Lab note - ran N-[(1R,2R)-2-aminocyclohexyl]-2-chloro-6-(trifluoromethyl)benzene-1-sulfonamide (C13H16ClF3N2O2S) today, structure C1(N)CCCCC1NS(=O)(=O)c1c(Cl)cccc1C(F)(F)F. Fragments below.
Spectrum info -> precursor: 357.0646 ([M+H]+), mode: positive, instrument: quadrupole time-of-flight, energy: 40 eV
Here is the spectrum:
strong (>30%): 81.0707 [C6H9+] 98.0968 [C6H12N+] 175.9842 178.9878 [C7H3ClF3+] 219.9636 [C7H4ClFNO2S+] 242.9495 [C7H3ClF3O2S+]
medium (5-30%): 77.0389 [C6H5+] 79.0547 [C6H7+] 96.0820 [C6H10N+] 151.9901 199.9574 [C7H3ClNO2S+] 204.9525 [C7H3ClFO2S+] 239.9697 [C7H5ClF2NO2S+]
weak (<5%): 112.0767 135.9953 137.9873 226.9552 [C7H3ClF3OS+] 271.9767 [C8H6ClF3NO2S+] 340.0365 [C13H14ClF3NO2S+]
Collision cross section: 167.9
